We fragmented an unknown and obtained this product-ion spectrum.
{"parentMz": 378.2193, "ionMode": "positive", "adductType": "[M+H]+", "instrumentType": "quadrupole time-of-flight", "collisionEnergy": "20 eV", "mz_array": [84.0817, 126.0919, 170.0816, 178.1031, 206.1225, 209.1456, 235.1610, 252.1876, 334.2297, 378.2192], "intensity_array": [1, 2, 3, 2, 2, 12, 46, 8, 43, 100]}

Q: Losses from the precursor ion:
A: CO2 (carbon dioxide) to 334.2297
Q: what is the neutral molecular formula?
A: C20H28FN3O3
Q: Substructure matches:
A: carboxylic acid; amide; tertiary amine; aniline nitrogen; benzene ring; piperazine; aryl fluoride
Q: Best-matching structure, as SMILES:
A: CCN1CCN(c2ccc(F)cc2C(C)NC(=O)C2(C(=O)O)CCC2)CC1
